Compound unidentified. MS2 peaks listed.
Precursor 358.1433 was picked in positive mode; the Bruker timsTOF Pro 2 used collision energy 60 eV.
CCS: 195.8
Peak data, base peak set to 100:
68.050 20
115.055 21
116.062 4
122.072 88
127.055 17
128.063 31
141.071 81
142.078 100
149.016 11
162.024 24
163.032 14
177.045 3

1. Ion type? [M+H]+
2. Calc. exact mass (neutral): 357.1356
3. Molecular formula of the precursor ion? C18H21ClN5O+
4. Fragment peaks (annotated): 162.024 C10H7Cl+; 142.078 C11H10+; 141.071 C11H9+; 128.063 C10H8+; 122.072 C6H8N3+
5. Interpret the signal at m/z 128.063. C10H8+
6. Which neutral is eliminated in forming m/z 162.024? C8H14N5O
7. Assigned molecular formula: C18H20ClN5O
8. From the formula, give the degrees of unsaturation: 11
9. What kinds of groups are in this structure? urea; benzene ring; aryl chloride
10. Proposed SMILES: O=C(NCc1nc(C2CC2)n[nH]1)N1CC=C(c2cccc(Cl)c2)CC1
11. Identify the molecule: 4-(3-chlorophenyl)-N-[(3-cyclopropyl-1H-1,2,4-triazol-5-yl)methyl]-1,2,3,6-tetrahydropyridine-1-carboxamide
